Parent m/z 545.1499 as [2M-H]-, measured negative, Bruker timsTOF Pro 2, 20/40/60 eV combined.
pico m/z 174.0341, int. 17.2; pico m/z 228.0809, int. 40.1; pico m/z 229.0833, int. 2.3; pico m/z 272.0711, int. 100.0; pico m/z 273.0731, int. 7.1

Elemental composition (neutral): C10H15N3O4S. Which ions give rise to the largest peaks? 272.0711 C10H14N3O4S-; 228.0809 C9H14N3O2S-; 174.0341 C5H8N3O2S-. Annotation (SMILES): Cc1nc(S(=O)(=O)N2CCC(C(=O)O)C2)cn1C.
